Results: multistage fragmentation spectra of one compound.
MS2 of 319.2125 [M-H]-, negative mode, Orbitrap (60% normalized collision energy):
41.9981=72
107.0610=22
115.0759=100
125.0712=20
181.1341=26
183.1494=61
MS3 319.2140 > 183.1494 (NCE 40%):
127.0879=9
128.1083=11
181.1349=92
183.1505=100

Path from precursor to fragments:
C17H27N4O2- -(C7H8N2O)-> C10H19N2O-
Formula	C17H28N4O2
Smiles	Cc1n[nH]c(C)c1CC(=O)N1CCC(C(=O)NCC(C)C)CC1
